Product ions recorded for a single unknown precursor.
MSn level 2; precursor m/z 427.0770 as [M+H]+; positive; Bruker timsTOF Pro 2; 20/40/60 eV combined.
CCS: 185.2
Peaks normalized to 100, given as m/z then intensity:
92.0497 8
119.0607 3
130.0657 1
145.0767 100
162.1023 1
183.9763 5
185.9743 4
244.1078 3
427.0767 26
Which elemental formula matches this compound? C20H19BrN4O2. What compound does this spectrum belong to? N-[1-(1H-1,3-benzodiazol-2-yl)ethyl]-1-(2-bromophenyl)-5-oxopyrrolidine-3-carboxamide. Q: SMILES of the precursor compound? c1cccc2nc(C(C)NC(=O)C3CC(=O)N(c4ccccc4Br)C3)[nH]c12.
